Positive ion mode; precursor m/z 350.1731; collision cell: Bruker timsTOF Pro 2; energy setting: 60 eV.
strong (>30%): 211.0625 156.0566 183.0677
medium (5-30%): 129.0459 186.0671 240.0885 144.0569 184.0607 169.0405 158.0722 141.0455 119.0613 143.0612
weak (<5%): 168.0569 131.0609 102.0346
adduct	[M+H]+
formula	C18H19N7O
fragments	240.0885 C12H10N5O+; 211.0625 C11H7N4O+; 183.0677 C10H7N4+
rdbe	13
groups	benzene ring; imidazole; pyrazole; pyrimidine
smiles	CC(CNc1nc2c(cnn2-c2ccccc2)c(=O)[nH]1)Cn1ccnc1
name	6-{[3-(1H-imidazol-1-yl)-2-methylpropyl]amino}-1-phenyl-1H,4H,5H-pyrazolo[3,4-d]pyrimidin-4-one
